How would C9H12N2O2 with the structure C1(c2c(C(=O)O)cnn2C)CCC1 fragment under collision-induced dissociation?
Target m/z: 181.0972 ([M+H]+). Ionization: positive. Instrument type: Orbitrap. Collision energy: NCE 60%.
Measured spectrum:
```text
* 41.0384, 13
* 42.0337, 62
* 53.0383, 11
* 54.0336, 11
* 55.0540, 17
* 56.0492, 24
* 65.0383, 11
* 67.0413, 39
* 68.0492, 76
* 80.0491, 25
* 81.0444, 13
* 82.0648, 36
* 83.0601, 30
* 109.0758, 100
* 135.0551, 29
* 153.0658, 57
```
